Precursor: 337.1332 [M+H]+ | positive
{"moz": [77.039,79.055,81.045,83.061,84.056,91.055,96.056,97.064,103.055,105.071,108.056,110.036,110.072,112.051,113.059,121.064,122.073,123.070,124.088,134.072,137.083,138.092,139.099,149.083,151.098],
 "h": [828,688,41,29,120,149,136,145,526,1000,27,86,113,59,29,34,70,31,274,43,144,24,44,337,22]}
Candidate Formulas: C15H20N4O3S (+0.9 ppm), C23H16N2O (-1.0 ppm), C12H18F6N2O2 (-3.9 ppm), C14H22ClF5O (-6.0 ppm), C11H20N4O8 (-6.5 ppm); 64 CHNOPSFCl formulas within 10 ppm
Formula: C15H20N4O3S
Smiles: Cc1ccc(C)c(S(=O)(=O)NC2CCOC2c2nc(C)n[nH]2)c1
Instrument: Bruker timsTOF Pro 2
Collision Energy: 60 eV
Ccs: 174.6
